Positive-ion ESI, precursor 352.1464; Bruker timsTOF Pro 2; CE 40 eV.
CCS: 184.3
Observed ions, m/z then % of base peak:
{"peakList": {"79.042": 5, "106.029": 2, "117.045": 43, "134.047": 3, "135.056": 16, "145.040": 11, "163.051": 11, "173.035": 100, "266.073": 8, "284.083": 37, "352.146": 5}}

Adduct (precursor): [M+H]+. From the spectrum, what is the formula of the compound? C20H18FN3O2. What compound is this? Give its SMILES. O=C(c1coc(-c2cccnc2)n1)N(c1ccc(F)cc1)C1CCCC1.
